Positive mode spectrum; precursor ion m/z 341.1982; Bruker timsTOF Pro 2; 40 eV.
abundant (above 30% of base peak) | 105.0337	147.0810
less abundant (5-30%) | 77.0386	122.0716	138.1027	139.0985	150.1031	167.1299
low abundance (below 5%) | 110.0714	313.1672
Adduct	[M+H]+
Neutral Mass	340.1899
Precursor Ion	C19H25N4O2+
Diagnostic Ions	77.0386 = phenyl
Formula	C19H24N4O2
Rdbe	10
Groups	amide, benzene ring
Smiles	Cn1c(CNC(=O)C2(c3ccccc3)CCCO2)nnc1C1CCC1
